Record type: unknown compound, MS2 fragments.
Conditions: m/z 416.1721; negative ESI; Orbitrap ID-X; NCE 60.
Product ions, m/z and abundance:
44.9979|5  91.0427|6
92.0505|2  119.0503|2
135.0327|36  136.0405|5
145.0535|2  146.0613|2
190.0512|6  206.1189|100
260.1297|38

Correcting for [M+HCOO]-, the parent compound comes out at 416.1721 - 44.9982 = 371.1739 Da.
26 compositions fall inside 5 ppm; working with C21H25NO5 (+1.7 ppm; RDBE 10).
Which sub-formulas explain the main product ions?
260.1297 C15H18NO3-, loss of C7H8O4
206.1189 C12H16NO2-, loss of C10H10O5
190.0512 C10H8NO3-, loss of C12H18O4
135.0327 C7H5NO2-, loss of C15H21O5
91.0427 C6H5N-, loss of C16H21O7
Taken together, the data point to CCCCCOC(=O)c1ccc(NC(=O)C2C3CC4OC(=O)C2C4C3)cc1 (C21H25NO5).
